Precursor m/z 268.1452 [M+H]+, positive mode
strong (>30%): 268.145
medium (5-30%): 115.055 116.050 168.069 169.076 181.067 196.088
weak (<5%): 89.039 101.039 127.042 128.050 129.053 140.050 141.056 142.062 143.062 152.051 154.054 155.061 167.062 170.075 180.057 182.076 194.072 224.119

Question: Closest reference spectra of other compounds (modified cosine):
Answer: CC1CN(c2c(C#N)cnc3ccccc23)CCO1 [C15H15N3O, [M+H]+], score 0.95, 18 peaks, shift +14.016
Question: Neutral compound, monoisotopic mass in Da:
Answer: 267.1372
Question: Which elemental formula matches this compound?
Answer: C16H17N3O
Question: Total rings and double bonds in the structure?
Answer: 10
Question: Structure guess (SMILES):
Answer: CC1(C)CN(c2c(C#N)cnc3ccccc23)CCO1
Question: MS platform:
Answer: Bruker timsTOF Pro 2
Question: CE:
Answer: 20/40/60 eV combined
Question: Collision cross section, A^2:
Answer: 162.7
